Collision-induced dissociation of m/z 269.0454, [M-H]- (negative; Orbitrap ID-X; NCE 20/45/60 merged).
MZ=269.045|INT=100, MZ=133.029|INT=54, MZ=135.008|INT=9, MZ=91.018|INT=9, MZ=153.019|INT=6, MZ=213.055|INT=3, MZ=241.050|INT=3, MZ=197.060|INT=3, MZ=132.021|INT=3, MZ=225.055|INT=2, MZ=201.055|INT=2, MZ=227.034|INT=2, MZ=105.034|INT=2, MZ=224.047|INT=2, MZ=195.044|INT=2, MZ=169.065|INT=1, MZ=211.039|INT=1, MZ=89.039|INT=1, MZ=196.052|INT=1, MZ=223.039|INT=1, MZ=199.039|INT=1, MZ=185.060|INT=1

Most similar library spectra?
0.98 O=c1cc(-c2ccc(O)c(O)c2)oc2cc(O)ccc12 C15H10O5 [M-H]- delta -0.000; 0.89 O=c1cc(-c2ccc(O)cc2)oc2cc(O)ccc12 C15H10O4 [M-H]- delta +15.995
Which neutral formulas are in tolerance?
C15H10O5 (-0.5 ppm), C6H12F2N6S2 (-2.3 ppm), C9H11N4O4P (+3.3 ppm), C10H13F3O3S (-4.0 ppm), C12H11FO6 (-4.8 ppm); 21 CHNOPSFCl formulas within 5 ppm
Composition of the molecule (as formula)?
C15H10O5
Biosynthetic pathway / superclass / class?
Shikimates and Phenylpropanoids / Flavonoids
Can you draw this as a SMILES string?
O=C1C(=Cc2ccc(O)c(O)c2)Oc2cc(O)ccc21
Name:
Sulfuretin
Which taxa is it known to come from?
Toxicodendron vernicifluum, Dalbergia odorifera, Astragalus microcephalus and others
